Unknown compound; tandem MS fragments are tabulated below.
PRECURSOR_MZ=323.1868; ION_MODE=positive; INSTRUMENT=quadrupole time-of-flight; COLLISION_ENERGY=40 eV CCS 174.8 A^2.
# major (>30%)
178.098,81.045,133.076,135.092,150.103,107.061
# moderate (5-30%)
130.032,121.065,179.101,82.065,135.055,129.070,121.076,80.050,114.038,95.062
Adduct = [M+H]+
Formula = C19H22N4O
Smiles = O=C(NC1C2Cc3ccccc3C21)N1CCCC(c2cn[nH]c2)C1
